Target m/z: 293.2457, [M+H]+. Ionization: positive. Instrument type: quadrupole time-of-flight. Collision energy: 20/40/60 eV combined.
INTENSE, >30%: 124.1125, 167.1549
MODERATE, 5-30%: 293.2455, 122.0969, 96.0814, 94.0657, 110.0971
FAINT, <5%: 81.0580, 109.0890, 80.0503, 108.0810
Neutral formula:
C15H28N6
Canonical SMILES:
CCCCn1nnnc1CN1CCC2(CCCN(C)C2)C1
